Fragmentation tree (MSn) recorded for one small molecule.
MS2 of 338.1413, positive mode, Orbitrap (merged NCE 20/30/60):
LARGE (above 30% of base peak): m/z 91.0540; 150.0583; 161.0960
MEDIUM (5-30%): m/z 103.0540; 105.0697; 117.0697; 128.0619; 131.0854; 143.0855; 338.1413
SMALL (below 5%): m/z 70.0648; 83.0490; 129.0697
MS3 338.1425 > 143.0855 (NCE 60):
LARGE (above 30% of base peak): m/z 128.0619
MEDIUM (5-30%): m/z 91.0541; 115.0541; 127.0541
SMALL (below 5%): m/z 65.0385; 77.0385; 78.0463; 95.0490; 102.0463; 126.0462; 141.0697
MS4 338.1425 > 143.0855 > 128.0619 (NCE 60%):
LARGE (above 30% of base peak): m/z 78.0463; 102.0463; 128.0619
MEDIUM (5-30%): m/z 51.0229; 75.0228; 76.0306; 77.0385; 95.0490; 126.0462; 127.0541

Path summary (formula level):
C17H24NO4S+ -(C6H13NO4S)-> C11H11+ -(CH3)-> C10H8+
Which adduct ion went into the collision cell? [M+H]+
Which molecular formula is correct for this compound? C17H23NO4S
Report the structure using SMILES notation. CS(=O)(=O)C1CCN(C(=O)C2(c3ccccc3)CCOCC2)C1
